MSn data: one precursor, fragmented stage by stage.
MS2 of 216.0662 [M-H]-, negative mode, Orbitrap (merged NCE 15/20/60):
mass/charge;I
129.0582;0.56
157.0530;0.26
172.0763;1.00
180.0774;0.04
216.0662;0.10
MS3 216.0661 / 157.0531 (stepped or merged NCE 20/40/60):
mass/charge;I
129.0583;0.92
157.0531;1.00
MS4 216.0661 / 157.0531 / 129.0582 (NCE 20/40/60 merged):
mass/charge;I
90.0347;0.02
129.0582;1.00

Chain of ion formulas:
C12H10NO3-, minus C2H3O2 gives C10H7NO-, minus CO gives C9H7N-
Question: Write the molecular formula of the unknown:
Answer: C12H11NO3
Question: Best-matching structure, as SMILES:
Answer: COc1cccc(-c2c[nH]cc2C(=O)O)c1
